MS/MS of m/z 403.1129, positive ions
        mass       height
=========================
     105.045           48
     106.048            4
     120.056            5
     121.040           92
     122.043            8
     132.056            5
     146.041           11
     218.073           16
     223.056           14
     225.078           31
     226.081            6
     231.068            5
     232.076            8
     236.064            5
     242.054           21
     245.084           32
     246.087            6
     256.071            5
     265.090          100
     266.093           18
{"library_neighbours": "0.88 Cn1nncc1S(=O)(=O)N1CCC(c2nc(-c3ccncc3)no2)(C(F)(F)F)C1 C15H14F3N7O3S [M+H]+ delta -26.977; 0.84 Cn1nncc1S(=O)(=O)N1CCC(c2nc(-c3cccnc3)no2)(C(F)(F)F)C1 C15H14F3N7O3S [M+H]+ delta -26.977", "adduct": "[M+H]+", "candidate_formulas": "C18H13F3N6O2 (+1.0 ppm), C17H20F2N2O5S (-1.2 ppm), C23H15F5O (+3.3 ppm), C17H17F3N2O6 (+4.4 ppm), C18H18F4N2O2S (+7.7 ppm); 202 CHNOPSFCl formulas within 10 ppm", "formula": "C18H13F3N6O2", "fragments": "256.071 C11H9F3N3O+; 242.054 C10H7F3N3O+; 236.064 C11H8F2N3O+; 225.078 C12H9N4O+; 146.041 C6H6F2NO+; 121.040 C6H5N2O+; 120.056 C6H6N3+; 105.045 C6H5N2+", "rdbe": "14", "smiles": "FC(F)(F)C1(c2nc(-c3cccnc3)no2)CCN(C(=O)c2ccc(C#N)[nH]2)C1", "instrument": "Bruker timsTOF Pro 2", "collision_energy": "60 eV", "ccs": "181.2"}
